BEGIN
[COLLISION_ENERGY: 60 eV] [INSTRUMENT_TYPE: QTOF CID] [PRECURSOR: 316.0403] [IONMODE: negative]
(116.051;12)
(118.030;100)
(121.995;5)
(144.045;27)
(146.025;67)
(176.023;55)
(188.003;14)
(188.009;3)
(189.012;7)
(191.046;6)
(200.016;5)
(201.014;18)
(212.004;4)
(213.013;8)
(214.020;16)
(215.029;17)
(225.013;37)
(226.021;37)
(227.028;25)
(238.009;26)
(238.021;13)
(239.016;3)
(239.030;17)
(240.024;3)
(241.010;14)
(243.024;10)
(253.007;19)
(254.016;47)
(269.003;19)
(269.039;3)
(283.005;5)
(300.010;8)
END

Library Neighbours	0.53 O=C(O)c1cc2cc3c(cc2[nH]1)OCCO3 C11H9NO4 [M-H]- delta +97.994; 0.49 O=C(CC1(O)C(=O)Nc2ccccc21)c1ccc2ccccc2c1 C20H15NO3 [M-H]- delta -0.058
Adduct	[M-H]-
Neutral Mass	317.0470
Candidate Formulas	C8H10F3N3O7 (+1.6 ppm), C14H11N3O4S (+1.7 ppm), C19H8FNO3 (-3.9 ppm), C10H4F5N7 (+8.6 ppm), C8H16ClN3O6S (+8.7 ppm); 70 CHNOPSFCl formulas within 10 ppm
Formula	C14H11N3O4S
Fragments	254.016 C13H6N2O2S-; 238.009 C12H4N3OS-; 225.013 C12H5N2OS-; 146.025 C8H4NO2-; 118.030 C7H4NO-
Rdbe	11
Groups	methoxy; nitro; benzene ring; thiophene; pyrimidine
Smiles	c1(OC)cc(Cc2nc3ccsc3c(=O)[nH]2)ccc1[N+](=O)[O-]
